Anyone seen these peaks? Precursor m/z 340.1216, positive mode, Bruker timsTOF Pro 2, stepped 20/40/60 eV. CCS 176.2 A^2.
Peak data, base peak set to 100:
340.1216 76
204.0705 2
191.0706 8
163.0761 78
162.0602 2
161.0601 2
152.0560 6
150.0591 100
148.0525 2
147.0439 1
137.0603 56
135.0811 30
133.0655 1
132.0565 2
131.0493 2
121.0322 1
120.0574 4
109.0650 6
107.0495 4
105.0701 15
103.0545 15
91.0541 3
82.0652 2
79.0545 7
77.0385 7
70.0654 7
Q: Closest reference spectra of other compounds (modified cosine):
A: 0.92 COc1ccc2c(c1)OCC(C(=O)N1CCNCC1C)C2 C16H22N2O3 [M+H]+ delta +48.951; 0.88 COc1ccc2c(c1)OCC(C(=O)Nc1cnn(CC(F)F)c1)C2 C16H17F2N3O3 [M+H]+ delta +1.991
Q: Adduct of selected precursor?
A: [M+H]+
Q: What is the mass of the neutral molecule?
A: 339.1140
Q: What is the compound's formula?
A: C16H21NO5S
Q: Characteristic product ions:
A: 77.0385 = phenyl, 70.0654 = pyrrolinium (proline/pyrrolidine immonium)
Q: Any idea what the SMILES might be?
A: COc1ccc2c(c1)OCC(C(=O)N1CCC(S(C)(=O)=O)C1)C2
